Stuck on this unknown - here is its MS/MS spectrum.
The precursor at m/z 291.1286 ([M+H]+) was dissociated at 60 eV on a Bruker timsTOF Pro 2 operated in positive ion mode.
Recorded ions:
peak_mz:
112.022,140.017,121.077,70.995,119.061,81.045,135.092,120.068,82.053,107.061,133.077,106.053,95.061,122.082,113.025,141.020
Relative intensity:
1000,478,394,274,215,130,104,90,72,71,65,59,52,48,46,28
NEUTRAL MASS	290.1201
PRECURSOR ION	C14H19N4OS+
FRAGMENTS	140.017 C6H6NOS+; 121.077 C7H9N2+; 112.022 C5H6NS+
FORMULA	C14H18N4OS
SMILES	Cc1nc(C)c(C(=O)NCC2CCc3nccn3C2)s1
